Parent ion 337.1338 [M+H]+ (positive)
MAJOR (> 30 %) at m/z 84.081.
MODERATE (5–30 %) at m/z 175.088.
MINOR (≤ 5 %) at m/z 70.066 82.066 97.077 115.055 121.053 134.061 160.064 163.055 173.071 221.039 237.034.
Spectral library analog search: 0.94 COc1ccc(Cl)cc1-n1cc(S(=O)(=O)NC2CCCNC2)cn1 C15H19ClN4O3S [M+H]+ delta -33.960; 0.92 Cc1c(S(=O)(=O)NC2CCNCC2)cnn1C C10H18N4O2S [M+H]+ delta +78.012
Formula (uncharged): C15H20N4O3S
Elemental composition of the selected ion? C15H21N4O3S+
Annotate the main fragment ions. 175.088 C10H11N2O+; 160.064 C9H8N2O+; 84.081 C5H10N+
Signature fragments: 84.081 = tetrahydropyridinium (piperidine type)
Structure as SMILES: COc1ccccc1-n1cc(S(=O)(=O)NC2CCCNC2)cn1
Can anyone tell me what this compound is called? 1-(2-methoxyphenyl)-N-(piperidin-3-yl)-1H-pyrazole-4-sulfonamide
Instrument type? Bruker timsTOF Pro 2
Which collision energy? 40 eV
Collision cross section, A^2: 184.6
